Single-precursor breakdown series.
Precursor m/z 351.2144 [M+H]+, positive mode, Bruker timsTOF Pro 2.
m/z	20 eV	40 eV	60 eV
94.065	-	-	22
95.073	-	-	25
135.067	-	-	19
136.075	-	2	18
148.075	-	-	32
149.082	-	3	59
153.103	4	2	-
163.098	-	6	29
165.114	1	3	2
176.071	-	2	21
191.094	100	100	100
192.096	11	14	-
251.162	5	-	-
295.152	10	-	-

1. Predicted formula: C16H26N6O3
2. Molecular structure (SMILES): CC1=C(C(=O)NCCNC(=O)OC(C)(C)C)C(C)n2ncnc2N1C
